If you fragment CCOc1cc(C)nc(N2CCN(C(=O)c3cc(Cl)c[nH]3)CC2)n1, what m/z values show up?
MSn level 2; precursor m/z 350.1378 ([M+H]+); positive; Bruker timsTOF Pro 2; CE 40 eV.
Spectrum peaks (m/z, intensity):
70.0655 3 C4H8N+
126.0666 6
127.9902 3 C5H3ClNO+
152.0824 100 C7H10N3O+
154.0981 7 C7H12N3O+
178.0980 6 C9H12N3O+
180.1138 38 C9H14N3O+
195.1246 16 C9H15N4O+
223.1561 55 C11H19N4O+
Collision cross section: 183.8
